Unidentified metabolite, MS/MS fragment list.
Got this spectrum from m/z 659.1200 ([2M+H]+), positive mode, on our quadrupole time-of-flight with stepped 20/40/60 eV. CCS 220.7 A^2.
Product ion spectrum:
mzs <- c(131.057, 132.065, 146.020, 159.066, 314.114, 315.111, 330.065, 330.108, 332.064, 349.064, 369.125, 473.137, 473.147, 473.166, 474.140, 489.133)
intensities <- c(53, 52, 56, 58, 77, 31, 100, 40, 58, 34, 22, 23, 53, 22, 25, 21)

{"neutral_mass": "329.0567", "precursor_ion": "C32H25Cl2N6O6+", "formula": "C16H12ClN3O3", "rdbe": "12", "groups": "carboxylic acid; amide; benzene ring; pyrazole; aryl chloride", "smiles": "O=C(Cc1n[nH]c2ccccc12)Nc1cc(Cl)cc(C(=O)O)c1"}
